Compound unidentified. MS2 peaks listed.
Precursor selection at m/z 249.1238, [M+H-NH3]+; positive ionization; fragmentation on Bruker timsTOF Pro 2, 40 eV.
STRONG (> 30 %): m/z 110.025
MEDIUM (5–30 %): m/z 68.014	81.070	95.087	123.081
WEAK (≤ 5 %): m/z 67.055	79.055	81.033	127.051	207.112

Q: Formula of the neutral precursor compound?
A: C13H19N3O3
Q: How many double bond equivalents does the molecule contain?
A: 6
Q: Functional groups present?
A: amide
Q: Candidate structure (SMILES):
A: n1coc(C)c1C(=O)NC1(CC(N)=O)CCCCC1
